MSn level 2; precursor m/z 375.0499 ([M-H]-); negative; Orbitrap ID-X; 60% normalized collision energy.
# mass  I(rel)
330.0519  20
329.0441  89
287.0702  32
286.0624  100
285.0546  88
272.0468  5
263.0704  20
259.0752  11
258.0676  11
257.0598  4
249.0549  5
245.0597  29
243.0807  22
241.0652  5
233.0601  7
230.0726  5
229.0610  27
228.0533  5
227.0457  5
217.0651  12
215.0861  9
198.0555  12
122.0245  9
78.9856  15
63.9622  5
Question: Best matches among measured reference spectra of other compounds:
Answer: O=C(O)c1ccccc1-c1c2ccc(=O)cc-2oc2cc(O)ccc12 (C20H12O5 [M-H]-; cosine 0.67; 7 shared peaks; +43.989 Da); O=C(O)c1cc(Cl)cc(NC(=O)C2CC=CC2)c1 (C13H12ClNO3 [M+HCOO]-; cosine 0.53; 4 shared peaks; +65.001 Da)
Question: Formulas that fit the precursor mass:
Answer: C13H22ClFO5S2 (-2.5 ppm), C17H20Cl2FO2P (+2.6 ppm), C21H12O7 (-3.0 ppm); 91 CHNOPSFCl formulas within 5 ppm
Question: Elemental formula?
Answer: C21H12O7
Question: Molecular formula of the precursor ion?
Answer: C21H11O7-
Question: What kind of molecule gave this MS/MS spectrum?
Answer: 1-benzopyrans
Question: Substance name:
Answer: 5-Carboxyfluorescein
Question: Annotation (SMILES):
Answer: O=C(O)c1ccc2c(c1)C(=O)OC21c2ccc(O)cc2Oc2cc(O)ccc21
